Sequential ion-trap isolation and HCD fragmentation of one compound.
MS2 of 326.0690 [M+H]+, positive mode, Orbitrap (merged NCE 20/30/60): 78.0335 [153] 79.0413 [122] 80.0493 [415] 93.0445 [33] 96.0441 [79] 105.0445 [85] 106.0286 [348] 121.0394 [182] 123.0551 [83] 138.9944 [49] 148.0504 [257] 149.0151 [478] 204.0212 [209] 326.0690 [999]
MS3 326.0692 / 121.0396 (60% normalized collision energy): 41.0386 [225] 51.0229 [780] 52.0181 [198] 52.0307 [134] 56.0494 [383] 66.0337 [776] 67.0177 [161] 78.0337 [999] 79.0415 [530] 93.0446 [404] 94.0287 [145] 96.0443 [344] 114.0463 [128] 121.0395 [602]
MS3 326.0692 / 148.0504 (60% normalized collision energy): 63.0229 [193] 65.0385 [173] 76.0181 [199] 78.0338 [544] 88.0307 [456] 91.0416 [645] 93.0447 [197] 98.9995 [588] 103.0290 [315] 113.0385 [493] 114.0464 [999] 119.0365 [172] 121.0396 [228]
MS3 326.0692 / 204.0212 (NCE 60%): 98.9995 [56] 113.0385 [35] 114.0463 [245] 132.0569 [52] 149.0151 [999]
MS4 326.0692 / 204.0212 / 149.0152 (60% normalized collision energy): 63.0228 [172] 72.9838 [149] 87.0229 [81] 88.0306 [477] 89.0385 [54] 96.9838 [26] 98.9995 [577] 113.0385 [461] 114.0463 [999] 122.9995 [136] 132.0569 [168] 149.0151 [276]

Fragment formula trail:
C17H13ClN3O2+, minus C11H8ClNO gives C6H5N2O+
C17H13ClN3O2+, minus C10H7ClO gives C7H6N3O+
C17H13ClN3O2+, minus C6H6N2O gives C11H7ClNO+, minus C2HNO gives C9H6Cl+
Formula	C17H12ClN3O2
Smiles	c1ccncc1C(=O)NN=Cc1ccc(-c2ccc(Cl)cc2)o1
Name	N'-{(E)-[5-(4-chlorophenyl)furan-2-yl]methylidene}pyridine-3-carbohydrazide
